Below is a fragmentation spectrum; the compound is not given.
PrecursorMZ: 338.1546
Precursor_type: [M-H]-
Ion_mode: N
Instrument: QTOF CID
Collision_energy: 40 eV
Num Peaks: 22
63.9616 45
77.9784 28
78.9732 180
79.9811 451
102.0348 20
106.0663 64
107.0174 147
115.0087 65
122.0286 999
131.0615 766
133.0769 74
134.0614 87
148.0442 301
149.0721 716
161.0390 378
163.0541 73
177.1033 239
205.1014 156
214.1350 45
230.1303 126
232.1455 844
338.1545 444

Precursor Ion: C16H24N3O3S-
Fragments: 232.1455 C13H18N3O-; 131.0615 C8H7N2-; 122.0286 C3H8NO2S-
Formula: C16H25N3O3S
Name: N-{1-[2-(methylamino)benzoyl]piperidin-4-yl}propane-1-sulfonamide
Smiles: CCCS(=O)(=O)NC1CCN(C(=O)c2ccccc2NC)CC1
